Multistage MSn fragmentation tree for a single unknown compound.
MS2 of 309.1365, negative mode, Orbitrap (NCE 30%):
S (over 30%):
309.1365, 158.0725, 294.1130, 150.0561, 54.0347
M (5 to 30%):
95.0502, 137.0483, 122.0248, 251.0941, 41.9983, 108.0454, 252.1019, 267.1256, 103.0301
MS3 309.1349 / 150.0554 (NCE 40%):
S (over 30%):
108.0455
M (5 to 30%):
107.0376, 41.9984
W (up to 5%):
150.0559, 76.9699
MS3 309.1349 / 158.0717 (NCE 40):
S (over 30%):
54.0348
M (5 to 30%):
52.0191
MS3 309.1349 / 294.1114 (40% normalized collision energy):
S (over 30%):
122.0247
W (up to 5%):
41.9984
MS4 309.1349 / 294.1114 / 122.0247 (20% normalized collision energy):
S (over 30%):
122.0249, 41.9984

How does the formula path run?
C17H17N4O2-, minus C9H9N3 gives C8H8NO2-
C17H17N4O2-, minus C8H9NO2 gives C9H8N3-
C17H17N4O2-, minus CH3 gives C16H14N4O2-, minus C10H10N3 gives C6H4NO2-
1. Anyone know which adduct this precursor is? [M-H]-
2. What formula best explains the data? C17H18N4O2
3. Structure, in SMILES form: Cc1cc(C(=O)NCc2cc(-c3ccncc3)nn2C)c(C)o1
